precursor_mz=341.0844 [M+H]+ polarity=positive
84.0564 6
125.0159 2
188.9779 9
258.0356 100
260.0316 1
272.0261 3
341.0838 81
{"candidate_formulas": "C9H12ClF3N8O (-1.0 ppm), C11H12N6O7 (+1.1 ppm), C10H15F6N2O2P (-1.2 ppm), C14H19F3O2S2 (-2.2 ppm), C14H17ClN4O2S (+3.1 ppm); 103 CHNOPSFCl formulas within 10 ppm", "formula": "C14H17ClN4O2S", "diagnostic_ions": "125.0159 = chlorobenzyl", "groups": "sulfonamide, benzene ring, pyrrolidine, aryl chloride", "smiles": "n1cn(C)c(C2CCCN2S(=O)(=O)c2ccc(Cl)cc2C)n1", "instrument": "Bruker timsTOF Pro 2", "collision_energy": "20 eV"}
